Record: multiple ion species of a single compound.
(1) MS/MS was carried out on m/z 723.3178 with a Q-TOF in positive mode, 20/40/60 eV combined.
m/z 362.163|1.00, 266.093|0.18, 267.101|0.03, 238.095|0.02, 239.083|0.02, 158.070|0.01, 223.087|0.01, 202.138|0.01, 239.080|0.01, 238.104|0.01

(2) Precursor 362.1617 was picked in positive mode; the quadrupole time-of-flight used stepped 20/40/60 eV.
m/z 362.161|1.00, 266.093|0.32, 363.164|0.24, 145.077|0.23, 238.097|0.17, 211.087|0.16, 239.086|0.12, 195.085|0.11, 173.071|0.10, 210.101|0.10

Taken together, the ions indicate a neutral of 361.1553 from 723.3178 as [2M+H]+, 361.1544 from 362.1617 as [M+H]+.
Question: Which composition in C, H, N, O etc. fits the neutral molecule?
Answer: C20H19N5O2
Question: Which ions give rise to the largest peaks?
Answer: from the [2M+H]+ precursor, 362.163 C20H20N5O2+; 266.093 C15H12N3O2+
Question: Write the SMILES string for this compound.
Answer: Cc1ncn(Cc2cccc(NC(=O)c3cc(-c4ccco4)[nH]n3)c2)c1C
